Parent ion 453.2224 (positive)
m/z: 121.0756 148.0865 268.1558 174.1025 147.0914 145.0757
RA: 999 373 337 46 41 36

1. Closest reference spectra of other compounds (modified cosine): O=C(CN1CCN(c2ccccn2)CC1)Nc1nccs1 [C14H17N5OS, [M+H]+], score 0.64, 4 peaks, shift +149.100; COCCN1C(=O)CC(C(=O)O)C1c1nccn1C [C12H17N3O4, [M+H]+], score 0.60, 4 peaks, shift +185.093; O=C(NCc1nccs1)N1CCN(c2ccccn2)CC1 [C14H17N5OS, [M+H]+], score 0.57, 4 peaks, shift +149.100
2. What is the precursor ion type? [M+H]+
3. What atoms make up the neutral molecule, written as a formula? C24H26F2N6O
4. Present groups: amide; benzene ring; pyridine; piperazine; aryl fluoride
5. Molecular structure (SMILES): CC(NC(=O)CCc1ccc(F)c(F)c1)c1cncc(N2CCN(c3ccccn3)CC2)n1
6. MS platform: Orbitrap ID-X
7. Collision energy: NCE 45%
